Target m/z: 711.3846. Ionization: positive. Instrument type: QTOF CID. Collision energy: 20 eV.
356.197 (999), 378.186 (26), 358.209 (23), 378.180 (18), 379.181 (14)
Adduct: [2M+H]+
Neutral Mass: 355.1896
Formula: C20H25N3O3
